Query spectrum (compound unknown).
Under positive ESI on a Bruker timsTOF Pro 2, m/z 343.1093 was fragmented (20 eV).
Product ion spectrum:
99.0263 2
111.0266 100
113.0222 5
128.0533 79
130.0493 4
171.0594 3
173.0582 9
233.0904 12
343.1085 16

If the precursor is [M+H]+, then M = 343.1093 - 1.0073 = 342.1020 Da.
Mass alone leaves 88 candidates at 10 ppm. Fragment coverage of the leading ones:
C10H17ClF2N6O3 +0.4 ppm, 100%
C16H17F3N2OS +1.9 ppm, 100%
C15H16F2N2O5 -2.1 ppm, 100%
C10H22N4O5S2 -3.3 ppm, 100%
C16H20F2N2S2 -4.6 ppm, 100%
The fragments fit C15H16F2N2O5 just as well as C16H17F3N2OS, but the true formula is C16H17F3N2OS (+1.9 ppm, RDBE 8).
Assign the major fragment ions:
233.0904 C10H12F3N2O+, loss of C6H6S
173.0582 C9H8F3+, loss of C7H10N2OS
128.0533 C6H10NS+, loss of C10H8F3NO
111.0266 C6H7S+, loss of C10H11F3N2O
Fragment-to-structure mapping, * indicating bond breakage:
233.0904 *NC(=O)NC(C)c1cccc(C(F)(F)F)c1
173.0582 *C(C)c1cccc(C(F)(F)F)c1
128.0533 *NCCc1cccs1
111.0266 *CCc1cccs1
Verdict: CC(NC(=O)NCCc1cccs1)c1cccc(C(F)(F)F)c1 (formula C16H17F3N2OS).
Any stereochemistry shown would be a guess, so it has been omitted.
